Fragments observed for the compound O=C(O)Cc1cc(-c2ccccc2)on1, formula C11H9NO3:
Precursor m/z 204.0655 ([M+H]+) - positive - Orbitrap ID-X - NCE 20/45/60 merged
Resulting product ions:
95.049 / 126
103.054 / 83
105.033 / 120
117.057 / 61 C8H7N+
130.065 / 64 C9H8N+
144.044 / 400 C9H6NO+
145.052 / 22 C9H7NO+
158.060 / 29 C10H8NO+
161.047 / 555
176.070 / 245 C10H10NO2+
189.042 / 38
204.065 / 1000 C11H10NO3+
